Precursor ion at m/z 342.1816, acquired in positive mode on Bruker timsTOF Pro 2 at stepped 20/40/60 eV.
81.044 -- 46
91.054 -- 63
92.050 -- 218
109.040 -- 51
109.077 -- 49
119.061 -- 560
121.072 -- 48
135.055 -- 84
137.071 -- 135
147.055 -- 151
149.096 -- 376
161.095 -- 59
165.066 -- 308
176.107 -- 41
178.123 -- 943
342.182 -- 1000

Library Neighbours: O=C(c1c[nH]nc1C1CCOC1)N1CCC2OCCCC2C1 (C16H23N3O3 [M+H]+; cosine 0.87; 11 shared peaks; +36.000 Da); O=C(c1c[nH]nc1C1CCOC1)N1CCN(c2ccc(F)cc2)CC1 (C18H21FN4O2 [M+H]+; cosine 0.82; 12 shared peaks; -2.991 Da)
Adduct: [M+H]+
Candidate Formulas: C19H23N3O3 (+1.1 ppm), C14H26F3N3OS (-1.6 ppm), C13H24N7O2P (+4.1 ppm), C14H29F2N3S2 (-8.1 ppm), C7H20F5N9O (+9.5 ppm); 42 CHNOPSFCl formulas within 10 ppm
Formula: C19H23N3O3
Fragments: 178.123 C11H16NO+; 149.096 C10H13O+; 119.061 C7H7N2+
Smiles: COc1ccc2c(c1)CCN(C(=O)c1c[nH]nc1C1CCOC1)CC2
